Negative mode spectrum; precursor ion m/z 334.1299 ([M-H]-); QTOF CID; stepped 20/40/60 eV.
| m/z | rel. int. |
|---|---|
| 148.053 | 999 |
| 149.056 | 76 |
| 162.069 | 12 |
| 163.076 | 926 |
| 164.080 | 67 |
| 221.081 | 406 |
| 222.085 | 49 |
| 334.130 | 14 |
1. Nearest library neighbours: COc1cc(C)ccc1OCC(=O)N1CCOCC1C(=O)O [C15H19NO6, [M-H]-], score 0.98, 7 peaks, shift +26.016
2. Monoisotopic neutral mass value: 335.1369
3. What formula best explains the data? C17H21NO6
4. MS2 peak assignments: 221.081 C12H13O4-, 163.076 C10H11O2-, 148.053 C9H8O2-
5. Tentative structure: c1(OCC(=O)N2CCOCC2C(=O)O)ccc(C=CC)cc1OC
